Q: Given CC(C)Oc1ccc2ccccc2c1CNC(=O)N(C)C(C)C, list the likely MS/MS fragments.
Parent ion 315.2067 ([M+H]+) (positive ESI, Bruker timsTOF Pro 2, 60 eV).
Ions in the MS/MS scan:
115.0553 0.021 "C9H7+",
127.0547 0.292 "C10H7+",
128.0625 0.749 "C10H8+",
129.0703 1.000 "C10H9+",
157.0657 0.180 "C11H9O+"
CCS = 177.5
